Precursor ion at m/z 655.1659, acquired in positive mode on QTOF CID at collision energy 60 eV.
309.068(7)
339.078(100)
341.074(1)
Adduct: [2M+Na]+
Neutral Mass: 316.0882
Formula: C16H16N2O3S
